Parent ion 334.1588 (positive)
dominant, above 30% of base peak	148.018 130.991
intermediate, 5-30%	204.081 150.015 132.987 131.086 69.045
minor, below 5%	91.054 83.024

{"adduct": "[M+H]+", "neutral_mass": "333.1511", "formula": "C17H23N3O2S", "precursor_ion": "C17H24N3O2S+", "diagnostic_ions": "91.054 = benzyl/tropylium", "smiles": "Cc1ccc2c(c1)CCC2NS(=O)(=O)c1cnn(CC(C)C)c1", "instrument": "Bruker timsTOF Pro 2", "collision_energy": "40 eV", "ccs": "177.0"}
